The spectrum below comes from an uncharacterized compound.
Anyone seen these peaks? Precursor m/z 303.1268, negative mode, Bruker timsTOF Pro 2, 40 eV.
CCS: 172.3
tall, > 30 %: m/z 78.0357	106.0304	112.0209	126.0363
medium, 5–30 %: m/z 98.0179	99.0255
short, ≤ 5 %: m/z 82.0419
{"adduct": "[M-H]-", "formula": "C15H17FN4O2", "smiles": "C1CCCC1n1nccc1NC(=O)Cn1cc(F)ccc1=O"}
